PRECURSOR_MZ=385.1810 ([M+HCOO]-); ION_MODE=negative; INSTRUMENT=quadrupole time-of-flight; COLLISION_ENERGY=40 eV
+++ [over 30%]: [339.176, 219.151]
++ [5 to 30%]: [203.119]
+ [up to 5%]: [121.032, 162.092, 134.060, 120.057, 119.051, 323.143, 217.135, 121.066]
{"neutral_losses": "CH2O2 (formic acid from the adduct) to 339.176", "formula": "C17H28N2O3S", "smiles": "CC(C)CS(=O)(=O)N1CCC(NC(C)c2cccc(O)c2)CC1"}
